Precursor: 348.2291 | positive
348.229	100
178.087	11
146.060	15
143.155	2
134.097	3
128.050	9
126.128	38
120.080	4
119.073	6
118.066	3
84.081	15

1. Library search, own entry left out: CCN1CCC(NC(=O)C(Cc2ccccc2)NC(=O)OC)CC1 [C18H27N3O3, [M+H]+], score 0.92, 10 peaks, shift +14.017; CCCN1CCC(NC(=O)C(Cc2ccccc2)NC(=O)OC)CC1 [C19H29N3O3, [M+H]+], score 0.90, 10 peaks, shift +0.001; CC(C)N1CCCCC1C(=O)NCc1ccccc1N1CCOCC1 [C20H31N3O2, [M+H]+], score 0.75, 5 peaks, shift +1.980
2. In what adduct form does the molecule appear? [M+H]+
3. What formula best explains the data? C19H29N3O3
4. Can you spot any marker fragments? 120.080 = phenylalanine immonium; 84.081 = tetrahydropyridinium (piperidine type)
5. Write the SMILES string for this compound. COC(=O)NC(Cc1ccccc1)C(=O)NC1CCN(C(C)C)CC1
6. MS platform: Bruker timsTOF Pro 2
7. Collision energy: 20/40/60 eV combined
8. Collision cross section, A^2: 183.3
